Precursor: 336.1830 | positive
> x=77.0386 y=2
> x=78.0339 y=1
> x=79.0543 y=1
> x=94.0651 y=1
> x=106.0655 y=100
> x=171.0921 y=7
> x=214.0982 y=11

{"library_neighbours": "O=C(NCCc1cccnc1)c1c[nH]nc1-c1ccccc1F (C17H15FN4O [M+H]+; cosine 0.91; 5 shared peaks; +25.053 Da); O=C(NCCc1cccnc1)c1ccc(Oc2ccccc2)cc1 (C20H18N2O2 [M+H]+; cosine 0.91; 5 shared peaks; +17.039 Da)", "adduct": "[M+H]+", "candidate_formulas": "C13H26ClF4N3 (+1.7 ppm), C19H21N5O (+3.3 ppm), C11H22F5N5O (+3.8 ppm), C11H25N7O3S (+5.3 ppm), C10H24F3N5O4 (-6.9 ppm); 25 CHNOPSFCl formulas within 10 ppm", "formula": "C19H21N5O", "precursor_ion": "C19H22N5O+", "smiles": "O=C(NCCc1ccncc1)NCCc1ccc(-n2cccn2)cc1", "instrument": "Bruker timsTOF Pro 2", "collision_energy": "40 eV", "ccs": "170.2"}
